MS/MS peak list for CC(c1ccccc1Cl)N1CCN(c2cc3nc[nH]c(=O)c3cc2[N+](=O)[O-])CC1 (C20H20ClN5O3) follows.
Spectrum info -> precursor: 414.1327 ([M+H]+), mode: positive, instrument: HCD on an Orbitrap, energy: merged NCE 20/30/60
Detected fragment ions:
| 95.0489 | 0.05 |;
| 103.0539 | 0.61 | = C8H7+;
| 139.0306 | 1.00 | = C8H8Cl+;
| 174.0660 | 0.13 | = C9H8N3O+;
| 175.0740 | 0.03 |;
| 187.0613 | 0.06 | = C9H7N4O+;
| 188.0817 | 0.02 | = C10H10N3O+;
| 276.1092 | 0.65 | = C12H14N5O3+;
| 414.1325 | 0.07 | = C20H21ClN5O3+
